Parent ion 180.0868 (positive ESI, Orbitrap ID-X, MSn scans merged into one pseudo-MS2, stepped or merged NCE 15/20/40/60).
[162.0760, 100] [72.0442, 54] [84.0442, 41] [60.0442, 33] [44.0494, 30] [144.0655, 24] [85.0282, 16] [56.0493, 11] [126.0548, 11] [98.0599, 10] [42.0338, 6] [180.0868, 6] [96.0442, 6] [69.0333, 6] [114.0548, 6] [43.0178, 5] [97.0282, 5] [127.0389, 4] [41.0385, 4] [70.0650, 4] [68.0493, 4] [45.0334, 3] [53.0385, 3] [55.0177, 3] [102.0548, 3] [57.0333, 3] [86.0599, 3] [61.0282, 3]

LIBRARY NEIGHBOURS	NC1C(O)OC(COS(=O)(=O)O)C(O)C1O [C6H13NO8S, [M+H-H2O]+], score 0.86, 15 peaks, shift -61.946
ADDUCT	[M+H]+
FORMULA	C6H13NO5
PRECURSOR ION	C6H14NO5+
FRAGMENTS	162.0760 C6H12NO4+, 84.0442 C4H6NO+, 72.0442 C3H6NO+, 60.0442 C2H6NO+, 44.0494 C2H6N+
NP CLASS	Carbohydrates > Aminosugars and aminoglycosides > Aminosugars
SMILES	C(O)(C(O)CO)C(O)C(N)C=O
NAME	(2R,3R,4S,5R)-2-amino-3,4,5,6-tetrahydroxyhexanal
REPORTED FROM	Escherichia coli
